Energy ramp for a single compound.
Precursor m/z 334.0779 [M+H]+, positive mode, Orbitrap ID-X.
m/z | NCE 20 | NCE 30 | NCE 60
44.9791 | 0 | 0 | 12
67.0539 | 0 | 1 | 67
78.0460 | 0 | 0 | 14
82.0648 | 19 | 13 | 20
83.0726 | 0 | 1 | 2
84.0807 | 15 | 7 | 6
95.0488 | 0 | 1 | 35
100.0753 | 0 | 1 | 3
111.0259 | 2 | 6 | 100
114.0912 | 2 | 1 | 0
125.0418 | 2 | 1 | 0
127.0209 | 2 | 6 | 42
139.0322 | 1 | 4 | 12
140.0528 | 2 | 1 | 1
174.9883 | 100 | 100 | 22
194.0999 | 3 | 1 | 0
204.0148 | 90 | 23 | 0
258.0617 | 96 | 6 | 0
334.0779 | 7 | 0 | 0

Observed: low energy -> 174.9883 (C6H7O2S2+) base peak; high energy -> 111.0259 (C6H7S+) base peak.
fragments	258.0617 C11H16NO2S2+; 204.0148 C7H10NO2S2+; 174.9883 C6H7O2S2+; 111.0259 C6H7S+; 95.0488 C6H7O+; 84.0807 C5H10N+; 82.0648 C5H8N+; 78.0460 C6H6+
formula	C13H19NO5S2
smiles	Cc1cc(S(=O)(=O)N2CCC(OCC(=O)O)CC2)c(C)s1
